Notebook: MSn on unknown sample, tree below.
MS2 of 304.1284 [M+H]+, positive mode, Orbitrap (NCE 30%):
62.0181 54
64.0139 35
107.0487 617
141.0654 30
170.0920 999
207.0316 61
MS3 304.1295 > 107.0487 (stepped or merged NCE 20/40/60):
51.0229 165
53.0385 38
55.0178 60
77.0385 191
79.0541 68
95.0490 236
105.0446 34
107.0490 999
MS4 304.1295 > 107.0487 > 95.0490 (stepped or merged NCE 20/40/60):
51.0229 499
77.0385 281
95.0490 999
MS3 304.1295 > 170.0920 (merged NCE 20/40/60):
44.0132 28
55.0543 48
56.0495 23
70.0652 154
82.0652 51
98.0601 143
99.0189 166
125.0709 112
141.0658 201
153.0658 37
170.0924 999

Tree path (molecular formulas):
C15H18N3O4+ -(C8H11N3O3)-> C7H7O+ -(C)-> C6H7O+
C15H18N3O4+ -(C8H6O2)-> C7H12N3O2+
FORMULA: C15H17N3O4
SMILES: O=C1NC(=O)C2(CCCN(C(=O)Cc3ccc(O)cc3)C2)N1
